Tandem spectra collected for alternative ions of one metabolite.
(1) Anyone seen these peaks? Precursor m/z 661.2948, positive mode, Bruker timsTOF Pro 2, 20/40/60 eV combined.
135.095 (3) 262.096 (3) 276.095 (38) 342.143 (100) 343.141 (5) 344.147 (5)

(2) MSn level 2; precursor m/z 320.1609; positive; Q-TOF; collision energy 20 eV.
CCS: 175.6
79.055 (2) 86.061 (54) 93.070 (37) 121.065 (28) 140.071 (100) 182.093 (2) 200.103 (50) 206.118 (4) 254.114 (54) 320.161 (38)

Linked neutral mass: 319.1528 from 661.2948 as [2M+Na]+; 319.1536 from 320.1609 as [M+H]+
formula: C16H21N3O4
fragments: from the [M+H]+ precursor, 254.114 C11H16N3O4+, 200.103 C8H14N3O3+, 140.071 C7H10NO2+, 93.070 C7H9+, 86.061 C4H8NO+
smiles: COCc1nc(C2COCCN2C(=O)C2CC3C=CC2C3)no1
name: 4-{bicyclo[2.2.1]hept-5-ene-2-carbonyl}-3-[5-(methoxymethyl)-1,2,4-oxadiazol-3-yl]morpholine
